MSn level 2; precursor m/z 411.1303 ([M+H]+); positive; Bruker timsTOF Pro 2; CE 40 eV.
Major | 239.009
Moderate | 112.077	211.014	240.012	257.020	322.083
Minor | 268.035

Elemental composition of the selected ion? C18H21F2N4O3S+
Peak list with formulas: 322.083 C15H14F2N3OS+, 268.035 C11H8F2N3OS+, 239.009 C10H5F2N2OS+, 112.077 C6H10NO+
Interpret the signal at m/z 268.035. C11H8F2N3OS+
Which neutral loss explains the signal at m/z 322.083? C3H7NO2
Q: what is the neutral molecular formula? C18H20F2N4O3S
Hydrogen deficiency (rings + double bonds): 10
Which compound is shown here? 1-{2-[(3,5-difluorophenyl)amino]-1,3-thiazole-4-carbonyl}-N-(2-hydroxyethyl)piperidine-4-carboxamide
Give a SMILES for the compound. O=C(NCCO)C1CCN(C(=O)c2csc(Nc3cc(F)cc(F)c3)n2)CC1
